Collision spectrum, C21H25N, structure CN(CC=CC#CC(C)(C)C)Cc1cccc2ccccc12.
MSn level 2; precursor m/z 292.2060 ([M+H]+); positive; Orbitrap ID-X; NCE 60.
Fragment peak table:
big peaks (over 30%)	141.0699 [C11H9+]
mid-size peaks (5 to 30%)	91.0541 [C7H7+]
small peaks (up to 5%)	115.0541 [C9H7+] / 93.0698 [C7H9+] / 79.0541 [C6H7+]
